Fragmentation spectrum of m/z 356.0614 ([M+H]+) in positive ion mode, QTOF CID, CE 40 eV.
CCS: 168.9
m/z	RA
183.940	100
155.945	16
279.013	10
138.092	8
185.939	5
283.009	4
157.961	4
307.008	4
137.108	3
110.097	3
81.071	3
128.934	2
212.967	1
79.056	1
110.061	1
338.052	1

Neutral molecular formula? C14H18BrN3O3. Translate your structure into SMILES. CNC(=O)CC1(O)CCCN(C(=O)c2ccncc2Br)C1.
